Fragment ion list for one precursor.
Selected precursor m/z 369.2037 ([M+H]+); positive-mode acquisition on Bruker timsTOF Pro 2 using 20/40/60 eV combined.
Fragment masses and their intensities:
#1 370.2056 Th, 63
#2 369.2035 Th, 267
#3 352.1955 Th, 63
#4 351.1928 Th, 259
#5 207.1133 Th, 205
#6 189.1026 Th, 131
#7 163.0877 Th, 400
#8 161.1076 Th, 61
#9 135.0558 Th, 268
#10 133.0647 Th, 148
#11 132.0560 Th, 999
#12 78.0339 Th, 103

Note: [M+H]+ assumed; M = 369.2037 - 1.0073 = 368.1964 Da.
Tolerance 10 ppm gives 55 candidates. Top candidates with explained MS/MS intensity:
C19H24N6O2 +0.9 ppm, 95%
C16H25FN6O3 -2.2 ppm, 95%
C14H25ClN10 +3.3 ppm, 86%
C17H29N4O3P -3.5 ppm, 95%
C18H29ClN4O2 -4.0 ppm, 86%
Rather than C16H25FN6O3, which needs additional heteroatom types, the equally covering C19H24N6O2 is selected (+0.9 ppm, RDBE 11).
Peak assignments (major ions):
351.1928 C19H23N6O+, loss of water (H2O)
207.1133 C11H15N2O2+, loss of C8H10N4
163.0877 C9H11N2O+, loss of C10H14N4O
135.0558 C7H7N2O+, loss of C12H18N4O
132.0560 C7H6N3+, loss of C12H19N3O2
Proposed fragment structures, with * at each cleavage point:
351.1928 *C(C)Cc1c(C(*)C)nn(CC)c1C(=O)N(C)Cc1nnc2ccccn12
207.1133 *C(=O)c1c2c(nn1CC)C(C)OC(C)C2
132.0560 *Cc1nnc2ccccn12
The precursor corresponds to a C19H24N6O2 species with structure CCn1nc2c(c1C(=O)N(C)Cc1nnc3ccccn13)CC(C)OC2C.
